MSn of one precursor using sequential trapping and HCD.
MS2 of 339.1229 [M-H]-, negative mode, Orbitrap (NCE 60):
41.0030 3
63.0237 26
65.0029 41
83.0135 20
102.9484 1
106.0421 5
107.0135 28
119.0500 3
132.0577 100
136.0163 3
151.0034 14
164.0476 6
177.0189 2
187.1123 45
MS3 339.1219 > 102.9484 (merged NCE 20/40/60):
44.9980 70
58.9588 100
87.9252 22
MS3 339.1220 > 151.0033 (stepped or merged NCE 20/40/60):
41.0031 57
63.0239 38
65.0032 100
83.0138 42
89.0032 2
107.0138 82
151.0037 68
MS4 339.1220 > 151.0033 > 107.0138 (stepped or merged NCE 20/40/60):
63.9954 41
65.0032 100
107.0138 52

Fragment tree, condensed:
C20H19O5- -(C13H16O)-> C7H3O4- -(CO2)-> C6H3O2-
{"formula": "C20H20O5", "smiles": "CC(C)=CCc1cc(C2CC(=O)c3c(O)cc(O)cc3O2)ccc1O", "name": "Licoflavanone", "main_genus": "Glycyrrhiza"}
